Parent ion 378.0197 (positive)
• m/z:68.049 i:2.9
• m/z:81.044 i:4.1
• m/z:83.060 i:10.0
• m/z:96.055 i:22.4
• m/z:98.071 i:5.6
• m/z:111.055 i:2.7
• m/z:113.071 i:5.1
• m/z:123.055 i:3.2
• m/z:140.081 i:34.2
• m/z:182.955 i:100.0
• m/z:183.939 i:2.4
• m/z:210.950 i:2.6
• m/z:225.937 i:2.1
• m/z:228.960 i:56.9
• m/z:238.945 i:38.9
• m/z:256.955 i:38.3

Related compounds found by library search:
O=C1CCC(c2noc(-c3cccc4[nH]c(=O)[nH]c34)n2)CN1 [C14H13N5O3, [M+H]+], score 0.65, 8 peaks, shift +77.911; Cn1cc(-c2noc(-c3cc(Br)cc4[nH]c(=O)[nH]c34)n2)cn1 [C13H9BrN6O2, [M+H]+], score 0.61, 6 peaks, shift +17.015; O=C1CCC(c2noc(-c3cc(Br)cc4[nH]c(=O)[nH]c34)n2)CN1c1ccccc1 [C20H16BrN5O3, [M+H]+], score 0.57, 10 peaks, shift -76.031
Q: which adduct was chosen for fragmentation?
[M+H]+
Formula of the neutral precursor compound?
C14H12BrN5O3
Which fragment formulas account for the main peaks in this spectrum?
182.955 C6H4BrN2+, 140.081 C6H10N3O+, 96.055 C4H6N3+
Candidate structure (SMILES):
O=C1CCC(c2noc(-c3cc(Br)cc4[nH]c(=O)[nH]c34)n2)CN1
Which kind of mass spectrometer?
Orbitrap ID-X
Which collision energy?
NCE 60
